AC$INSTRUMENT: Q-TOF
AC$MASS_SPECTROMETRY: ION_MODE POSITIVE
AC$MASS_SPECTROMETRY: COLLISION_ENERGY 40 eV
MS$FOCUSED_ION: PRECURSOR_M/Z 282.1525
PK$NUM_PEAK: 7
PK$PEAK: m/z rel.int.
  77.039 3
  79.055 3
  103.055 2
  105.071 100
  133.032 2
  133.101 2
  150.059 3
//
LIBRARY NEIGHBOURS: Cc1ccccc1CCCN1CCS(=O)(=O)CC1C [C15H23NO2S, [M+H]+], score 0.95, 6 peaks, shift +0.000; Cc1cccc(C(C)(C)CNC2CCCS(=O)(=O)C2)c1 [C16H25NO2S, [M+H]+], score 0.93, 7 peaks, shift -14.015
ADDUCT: [M+H]+
NEUTRAL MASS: 281.1449
CANDIDATE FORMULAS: C15H23NO2S (+1.0 ppm), C12H24FNO3S (-3.1 ppm), C12H21F2NO4 (+4.8 ppm), C8H20FN7OS (+6.5 ppm), C13H22F3NS (+9.7 ppm); 14 CHNOPSFCl formulas within 10 ppm
FORMULA: C15H23NO2S
PRECURSOR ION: C15H24NO2S+
FRAGMENTS: 105.071 C8H9+
GROUPS: sulfone, secondary amine, benzene ring
SMILES: Cc1ccccc1CC(C)NCC1CCCS1(=O)=O
